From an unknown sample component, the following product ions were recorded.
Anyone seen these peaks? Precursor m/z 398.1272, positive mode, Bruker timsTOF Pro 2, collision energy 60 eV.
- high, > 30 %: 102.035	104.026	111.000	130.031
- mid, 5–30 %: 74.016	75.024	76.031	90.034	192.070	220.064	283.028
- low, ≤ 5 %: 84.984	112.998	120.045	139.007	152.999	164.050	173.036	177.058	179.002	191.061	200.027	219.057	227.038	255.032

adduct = [M+H]+
formula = C21H20ClN3O3
smiles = CC1(O)CCCN(C(=O)c2ccccc2-c2nc(-c3cccc(Cl)c3)no2)C1
